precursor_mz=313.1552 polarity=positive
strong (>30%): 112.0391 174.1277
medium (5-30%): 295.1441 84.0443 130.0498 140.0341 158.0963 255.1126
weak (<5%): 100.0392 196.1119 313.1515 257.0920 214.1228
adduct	[M+H]+
candidate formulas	C11H20N8OS (-0.5 ppm), C13H23F3N2OS (-1.3 ppm), C18H20N2O3 (+1.7 ppm), C15H27ClF2S (-3.5 ppm), C13H21ClN6O (+4.4 ppm); 18 CHNOPSFCl formulas within 5 ppm
formula	C18H20N2O3
smiles	CC1=CC(C)(C)N(C(=O)CN2C(=O)CCC2=O)c2ccccc21
instrument	Orbitrap ID-X
collision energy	30% (normalized)
